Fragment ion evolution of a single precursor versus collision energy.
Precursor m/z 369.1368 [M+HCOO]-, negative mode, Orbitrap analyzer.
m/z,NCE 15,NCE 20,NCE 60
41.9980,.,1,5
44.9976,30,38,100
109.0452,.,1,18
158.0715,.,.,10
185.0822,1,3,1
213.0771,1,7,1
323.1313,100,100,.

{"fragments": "323.1313 C18H16FN4O-, 109.0452 C7H6F-", "formula": "C18H17FN4O", "smiles": "Cn1nccc1-c1cncc(CNC(=O)Cc2ccc(F)cc2)c1"}
